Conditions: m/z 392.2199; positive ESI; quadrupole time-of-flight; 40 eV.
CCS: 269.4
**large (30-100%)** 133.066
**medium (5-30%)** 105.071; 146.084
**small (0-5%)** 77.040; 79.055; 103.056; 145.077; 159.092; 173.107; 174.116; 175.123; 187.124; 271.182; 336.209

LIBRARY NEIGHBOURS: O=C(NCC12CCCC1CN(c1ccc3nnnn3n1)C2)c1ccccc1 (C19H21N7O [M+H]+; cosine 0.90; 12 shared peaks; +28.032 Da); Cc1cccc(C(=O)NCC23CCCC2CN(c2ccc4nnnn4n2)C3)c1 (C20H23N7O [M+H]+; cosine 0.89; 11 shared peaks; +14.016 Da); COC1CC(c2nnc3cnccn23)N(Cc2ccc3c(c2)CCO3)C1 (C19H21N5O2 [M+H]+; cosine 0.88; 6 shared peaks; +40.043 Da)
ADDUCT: [M+H]+
FORMULA: C21H25N7O
FRAGMENTS: 146.084 C9H10N2+; 145.077 C9H9N2+; 133.066 C9H9O+; 105.071 C8H9+
GROUPS: amide; benzene ring; pyrrolidine
SMILES: Cc1ccc(C(=O)NCC23CCCC2CN(c2ccc4nnnn4n2)C3)c(C)c1
